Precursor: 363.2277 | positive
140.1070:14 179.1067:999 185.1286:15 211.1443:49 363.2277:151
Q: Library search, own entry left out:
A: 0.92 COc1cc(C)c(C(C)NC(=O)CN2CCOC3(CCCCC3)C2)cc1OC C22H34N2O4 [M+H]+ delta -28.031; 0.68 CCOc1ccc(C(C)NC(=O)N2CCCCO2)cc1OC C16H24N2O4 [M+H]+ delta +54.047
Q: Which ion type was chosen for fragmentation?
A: [M+H]+
Q: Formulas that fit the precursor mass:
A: C20H30N2O4 (-0.4 ppm), C10H28F2N8O4 (+0.7 ppm), C20H36ClFS (-1.7 ppm), C15H31ClN6O2 (+2.0 ppm), C17H31FN2O5 (-3.5 ppm); 18 CHNOPSFCl formulas within 5 ppm
Q: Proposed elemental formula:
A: C20H30N2O4
Q: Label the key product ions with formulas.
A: 211.1443 C11H19N2O2+, 179.1067 C11H15O2+
Q: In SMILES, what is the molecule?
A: COc1cc(C)c(C(C)NC(=O)CN2CCOC3(CCC3)C2)cc1OC
Q: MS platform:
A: Orbitrap ID-X
Q: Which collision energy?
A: NCE 15
